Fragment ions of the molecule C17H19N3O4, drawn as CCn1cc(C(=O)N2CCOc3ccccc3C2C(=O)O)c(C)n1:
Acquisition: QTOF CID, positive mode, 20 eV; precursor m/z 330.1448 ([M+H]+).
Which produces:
above 30% of base peak: 137.071 [C7H9N2O+]	330.145 [C17H20N3O4+]
5-30%: 148.076 [C9H10NO+]	192.066 [C10H10NO3+]
below 5%: 109.041 [C5H5N2O+]	111.092 [C6H11N2+]	180.113 [C9H14N3O+]
